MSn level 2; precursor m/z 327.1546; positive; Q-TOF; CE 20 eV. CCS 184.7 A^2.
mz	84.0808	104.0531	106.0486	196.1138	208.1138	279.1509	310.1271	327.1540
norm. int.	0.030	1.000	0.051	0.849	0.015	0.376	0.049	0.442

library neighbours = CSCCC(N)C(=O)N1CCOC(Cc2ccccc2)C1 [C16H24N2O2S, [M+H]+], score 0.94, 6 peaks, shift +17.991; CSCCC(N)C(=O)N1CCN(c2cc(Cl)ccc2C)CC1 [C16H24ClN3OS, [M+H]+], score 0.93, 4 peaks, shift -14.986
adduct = [M+H]+
candidate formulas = C16H23FN2O2S (+2.7 ppm), C16H26N2OS2 (-4.1 ppm), C10H24Cl2N8 (-8.5 ppm); 44 CHNOPSFCl formulas within 10 ppm
formula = C16H23FN2O2S
groups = amide, primary amine, thioether, benzene ring, piperidine, aryl fluoride
smiles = CSCCC(N)C(=O)N1CCC(Oc2ccc(F)cc2)CC1
